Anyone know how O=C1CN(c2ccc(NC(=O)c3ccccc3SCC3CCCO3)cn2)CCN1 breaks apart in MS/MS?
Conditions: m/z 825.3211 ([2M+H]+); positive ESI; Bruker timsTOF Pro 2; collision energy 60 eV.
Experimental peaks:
MZ|Abund|label
87.0447|100|
135.0271|32|C8H7S+
Collision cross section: 278.7
